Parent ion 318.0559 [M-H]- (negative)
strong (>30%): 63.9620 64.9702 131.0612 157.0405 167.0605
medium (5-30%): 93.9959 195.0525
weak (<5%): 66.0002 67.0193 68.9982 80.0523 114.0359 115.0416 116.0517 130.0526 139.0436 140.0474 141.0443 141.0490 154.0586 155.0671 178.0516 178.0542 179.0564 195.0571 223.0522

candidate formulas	C22H9NO2 (-0.5 ppm), C14H13N3O4S (+1.6 ppm), C11H14FN3O5S (-2.0 ppm), C8H13ClF3N5O3 (-8.5 ppm), C11H17N3O4S2 (-9.0 ppm); 70 CHNOPSFCl formulas within 10 ppm
formula	C14H13N3O4S
precursor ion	C14H12N3O4S-
fragments	157.0405 C9H5N2O-, 131.0612 C8H7N2-, 63.9620 O2S-
smiles	CNS(=O)(=O)c1cc(C(=O)Nc2cccc3[nH]ccc23)co1
instrument	Bruker timsTOF Pro 2
collision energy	60 eV
ccs	160.4
